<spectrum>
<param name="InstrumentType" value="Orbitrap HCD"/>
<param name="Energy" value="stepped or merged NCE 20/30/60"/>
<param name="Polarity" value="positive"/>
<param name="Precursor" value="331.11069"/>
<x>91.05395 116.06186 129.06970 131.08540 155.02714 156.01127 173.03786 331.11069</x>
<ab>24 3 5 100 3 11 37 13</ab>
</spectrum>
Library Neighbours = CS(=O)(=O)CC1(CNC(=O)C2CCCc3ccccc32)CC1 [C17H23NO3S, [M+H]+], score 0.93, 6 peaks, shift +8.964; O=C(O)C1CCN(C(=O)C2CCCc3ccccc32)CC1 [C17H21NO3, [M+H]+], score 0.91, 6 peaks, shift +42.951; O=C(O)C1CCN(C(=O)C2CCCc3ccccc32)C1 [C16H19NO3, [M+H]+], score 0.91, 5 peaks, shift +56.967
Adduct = [M+H]+
Neutral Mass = 330.1038
Candidate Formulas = C17H18N2O3S (-1.2 ppm), C10H15FN8O2S (+3.5 ppm), C12H21F3N2OS2 (-4.0 ppm); 37 CHNOPSFCl formulas within 5 ppm
Formula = C17H18N2O3S
Rdbe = 10
Smiles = Cc1nc(CNC(=O)C2CCCc3ccccc32)sc1C(=O)O
